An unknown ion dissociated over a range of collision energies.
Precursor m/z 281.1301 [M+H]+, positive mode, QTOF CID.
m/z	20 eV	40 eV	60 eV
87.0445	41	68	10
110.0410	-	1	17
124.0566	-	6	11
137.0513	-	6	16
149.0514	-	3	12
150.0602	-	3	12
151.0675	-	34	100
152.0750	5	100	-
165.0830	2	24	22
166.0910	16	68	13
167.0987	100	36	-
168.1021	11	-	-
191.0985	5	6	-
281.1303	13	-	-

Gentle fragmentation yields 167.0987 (C9H12FN2+) as the main ion, while stronger fragmentation makes 151.0675 (C8H8FN2+) the main ion.
FORMULA: C14H17FN2O3
SMILES: CN1CCN(C(=O)C2COCCO2)c2cc(F)ccc21
